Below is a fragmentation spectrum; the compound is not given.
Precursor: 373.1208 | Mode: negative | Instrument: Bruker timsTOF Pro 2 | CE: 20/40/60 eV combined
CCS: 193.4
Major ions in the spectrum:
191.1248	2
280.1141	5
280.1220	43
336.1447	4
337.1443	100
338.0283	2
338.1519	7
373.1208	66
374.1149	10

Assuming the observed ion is [M+Cl]-, M is 373.1208 - 34.9694 = 338.1514 Da.
Mass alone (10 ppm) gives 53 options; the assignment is C16H23ClN4O2, error +1.3 ppm, RDBE 7.
Diagnostic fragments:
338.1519 C16H23ClN4O2-, loss of a chlorine radical (Cl)
337.1443 C16H22ClN4O2-, loss of hydrogen chloride (ClH)
280.1220 C14H19ClN3O-, loss of C2H4ClNO
Bond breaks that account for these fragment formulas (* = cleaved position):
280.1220 *NCC(=O)NC1CCN(Cc2ccc(Cl)cc2)CC1
Structure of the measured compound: 2-amino-N-[({1-[(4-chlorophenyl)methyl]piperidin-4-yl}carbamoyl)methyl]acetamide, C16H23ClN4O2, NCC(=O)NCC(=O)NC1CCN(Cc2ccc(Cl)cc2)CC1.
